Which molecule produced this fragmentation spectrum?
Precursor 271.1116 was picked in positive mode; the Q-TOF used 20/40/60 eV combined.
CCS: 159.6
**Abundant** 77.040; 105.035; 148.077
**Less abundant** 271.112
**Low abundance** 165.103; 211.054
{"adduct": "[M+H]+", "formula": "C12H18N2O3S", "name": "N-[2-(propane-2-sulfonamido)ethyl]benzamide", "smiles": "CC(C)S(=O)(=O)NCCNC(=O)c1ccccc1"}
